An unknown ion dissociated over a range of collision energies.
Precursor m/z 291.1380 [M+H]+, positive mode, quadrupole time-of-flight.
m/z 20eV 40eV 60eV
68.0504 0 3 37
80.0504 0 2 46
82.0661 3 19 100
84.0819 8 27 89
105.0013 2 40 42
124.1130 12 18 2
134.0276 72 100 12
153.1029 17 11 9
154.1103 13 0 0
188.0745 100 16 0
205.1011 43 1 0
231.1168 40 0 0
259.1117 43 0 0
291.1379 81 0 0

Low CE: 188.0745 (C8H14NO2S+) most intense. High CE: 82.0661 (C5H8N+) most intense.
- Molecular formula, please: C12H22N2O4S
- Compound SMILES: N(C(=O)C(C)OC)C1CCN(S(=O)(=O)C2CC2)CC1
